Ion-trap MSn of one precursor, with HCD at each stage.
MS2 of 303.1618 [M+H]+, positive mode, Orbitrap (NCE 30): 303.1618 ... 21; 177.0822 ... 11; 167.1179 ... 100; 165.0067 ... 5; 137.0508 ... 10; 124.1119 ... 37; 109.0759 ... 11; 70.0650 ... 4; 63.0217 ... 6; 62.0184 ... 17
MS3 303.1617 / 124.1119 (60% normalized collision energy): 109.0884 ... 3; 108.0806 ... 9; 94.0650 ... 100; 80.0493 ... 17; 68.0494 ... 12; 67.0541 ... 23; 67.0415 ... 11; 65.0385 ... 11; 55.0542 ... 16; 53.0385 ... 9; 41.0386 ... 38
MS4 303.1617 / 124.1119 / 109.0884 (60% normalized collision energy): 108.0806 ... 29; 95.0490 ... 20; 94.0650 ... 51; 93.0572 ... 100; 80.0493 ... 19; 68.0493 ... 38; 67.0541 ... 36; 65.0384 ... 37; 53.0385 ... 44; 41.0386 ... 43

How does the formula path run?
C16H20FN4O+, minus C8H6FN3O gives C8H14N+, minus CH3 gives C7H11N+
Question: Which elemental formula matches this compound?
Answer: C16H19FN4O
Question: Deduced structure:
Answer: CC1CN(C2CC2)CC1NC(=O)c1ncc2c(F)cccn12
